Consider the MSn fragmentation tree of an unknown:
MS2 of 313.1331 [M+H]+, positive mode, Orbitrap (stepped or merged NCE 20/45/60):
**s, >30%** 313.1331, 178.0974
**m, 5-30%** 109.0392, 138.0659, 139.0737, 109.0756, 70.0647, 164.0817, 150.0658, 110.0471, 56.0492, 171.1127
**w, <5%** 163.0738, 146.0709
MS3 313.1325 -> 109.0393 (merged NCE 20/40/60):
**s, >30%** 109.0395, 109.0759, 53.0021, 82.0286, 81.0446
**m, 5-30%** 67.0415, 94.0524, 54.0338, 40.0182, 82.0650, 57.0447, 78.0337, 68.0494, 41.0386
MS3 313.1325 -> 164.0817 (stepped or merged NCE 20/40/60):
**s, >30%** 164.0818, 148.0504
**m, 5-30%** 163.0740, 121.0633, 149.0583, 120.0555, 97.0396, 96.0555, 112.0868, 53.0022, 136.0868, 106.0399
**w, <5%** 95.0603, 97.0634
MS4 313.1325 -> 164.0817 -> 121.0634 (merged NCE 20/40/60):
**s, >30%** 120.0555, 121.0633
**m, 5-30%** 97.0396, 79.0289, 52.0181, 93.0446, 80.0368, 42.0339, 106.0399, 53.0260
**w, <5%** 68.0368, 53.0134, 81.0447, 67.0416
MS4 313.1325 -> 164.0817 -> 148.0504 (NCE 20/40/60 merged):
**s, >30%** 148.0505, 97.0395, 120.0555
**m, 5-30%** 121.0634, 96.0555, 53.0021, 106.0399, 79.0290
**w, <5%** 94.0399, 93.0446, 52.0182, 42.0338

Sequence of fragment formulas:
C13H21N4O3S+ -(C8H16N2O2S)-> C5H5N2O+
C13H21N4O3S+ -(C5H11NO2S)-> C8H10N3O+ -(C2H3O)-> C6H7N3+
C13H21N4O3S+ -(C5H11NO2S)-> C8H10N3O+ -(CH4)-> C7H6N3O+
- Neutral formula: C13H20N4O3S
- Putative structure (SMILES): COc1ccnc(N2CCC(N(C)S(=O)(=O)C3CC3)C2)n1
- Name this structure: N-[1-(4-methoxypyrimidin-2-yl)pyrrolidin-3-yl]-N-methylcyclopropanesulfonamide
